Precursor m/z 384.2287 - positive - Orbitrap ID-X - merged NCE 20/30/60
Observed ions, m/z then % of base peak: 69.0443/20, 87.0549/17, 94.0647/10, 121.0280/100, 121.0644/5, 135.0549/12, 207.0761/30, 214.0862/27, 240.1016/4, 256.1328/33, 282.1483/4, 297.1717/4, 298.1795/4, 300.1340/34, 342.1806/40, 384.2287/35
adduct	[M+H]+
formula	C22H29N3O3
precursor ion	C22H30N3O3+
fragments	342.1806 C19H24N3O3+; 300.1340 C16H18N3O3+; 256.1328 C16H18NO2+; 207.0761 C10H11N2O3+; 135.0549 C7H7N2O+; 121.0280 C7H5O2+; 87.0549 C3H7N2O+; 69.0443 C3H5N2+
rdbe	10
smiles	CC(Oc1ccc(C(=O)Nc2c(C(C)C)cccc2C(C)C)cc1)C(=O)NN
